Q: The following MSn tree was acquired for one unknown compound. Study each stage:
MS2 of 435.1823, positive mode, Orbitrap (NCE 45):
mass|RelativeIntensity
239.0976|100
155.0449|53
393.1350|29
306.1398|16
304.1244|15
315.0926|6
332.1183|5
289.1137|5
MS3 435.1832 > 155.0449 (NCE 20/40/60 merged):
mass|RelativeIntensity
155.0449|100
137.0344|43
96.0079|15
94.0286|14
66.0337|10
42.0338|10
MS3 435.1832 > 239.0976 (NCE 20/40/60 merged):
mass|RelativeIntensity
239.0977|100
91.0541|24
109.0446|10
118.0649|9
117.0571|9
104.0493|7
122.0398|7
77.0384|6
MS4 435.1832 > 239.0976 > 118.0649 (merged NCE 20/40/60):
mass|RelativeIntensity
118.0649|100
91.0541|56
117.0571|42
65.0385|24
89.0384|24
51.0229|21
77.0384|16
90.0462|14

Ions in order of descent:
C24H24FN4O3+ -(C18H17FN2)-> C6H7N2O3+
C24H24FN4O3+ -(C9H12N2O3)-> C15H12FN2+ -(C7H4FN)-> C8H8N+
The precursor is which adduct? [M+H]+. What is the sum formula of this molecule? C24H23FN4O3. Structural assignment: CC1=C(C(=O)OC(C)C)C(c2cn(-c3ccccc3)nc2-c2ccc(F)cc2)NC(=O)N1.
